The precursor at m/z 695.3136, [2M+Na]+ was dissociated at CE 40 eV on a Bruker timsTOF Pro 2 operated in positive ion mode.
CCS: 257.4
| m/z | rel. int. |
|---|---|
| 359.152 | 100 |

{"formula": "C16H24N4O2S", "rdbe": "7"}
